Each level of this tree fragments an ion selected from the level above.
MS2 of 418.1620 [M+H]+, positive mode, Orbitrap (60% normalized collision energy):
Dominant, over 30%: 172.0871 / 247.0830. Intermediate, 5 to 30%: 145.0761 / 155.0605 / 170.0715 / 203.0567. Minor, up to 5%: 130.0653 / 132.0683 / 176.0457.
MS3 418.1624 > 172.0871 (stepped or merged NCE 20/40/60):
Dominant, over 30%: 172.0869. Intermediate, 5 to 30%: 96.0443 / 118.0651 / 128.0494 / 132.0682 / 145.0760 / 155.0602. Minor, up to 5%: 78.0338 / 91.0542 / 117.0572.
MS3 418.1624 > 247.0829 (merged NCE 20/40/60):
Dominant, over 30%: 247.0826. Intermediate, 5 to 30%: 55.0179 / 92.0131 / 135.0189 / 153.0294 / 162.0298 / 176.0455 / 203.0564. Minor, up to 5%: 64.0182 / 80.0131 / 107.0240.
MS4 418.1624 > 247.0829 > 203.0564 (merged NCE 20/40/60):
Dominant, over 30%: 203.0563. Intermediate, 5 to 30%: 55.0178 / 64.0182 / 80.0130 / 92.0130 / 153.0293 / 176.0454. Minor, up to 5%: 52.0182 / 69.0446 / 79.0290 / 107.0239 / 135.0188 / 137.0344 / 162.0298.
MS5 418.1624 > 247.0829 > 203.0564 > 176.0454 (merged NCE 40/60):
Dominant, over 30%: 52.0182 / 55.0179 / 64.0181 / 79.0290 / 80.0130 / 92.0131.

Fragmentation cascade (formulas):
C21H20N7O3+ -(C11H10N4O3)-> C10H10N3+
C21H20N7O3+ -(C10H9N3)-> C11H11N4O3+ -(C2H4O)-> C9H7N4O2+ -(CHN)-> C8H6N3O2+
Q: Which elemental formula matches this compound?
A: C21H19N7O3
Q: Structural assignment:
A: Nc1ccc(-c2cccc(C(=O)Nc3cnc4nc(N5CCOCC5)oc4c3)n2)cn1
